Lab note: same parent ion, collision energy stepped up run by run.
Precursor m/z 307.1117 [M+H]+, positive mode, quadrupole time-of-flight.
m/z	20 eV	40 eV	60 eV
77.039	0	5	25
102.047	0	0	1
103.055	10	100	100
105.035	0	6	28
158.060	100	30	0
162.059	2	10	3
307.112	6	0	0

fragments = 158.060 C10H8NO+, 77.039 C6H5+
formula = C15H18N2O3S
name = 3-{methyl[(5-phenyl-1,3-oxazol-2-yl)methyl]amino}-1lambda6-thiolane-1,1-dione
smiles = CN(Cc1ncc(-c2ccccc2)o1)C1CCS(=O)(=O)C1
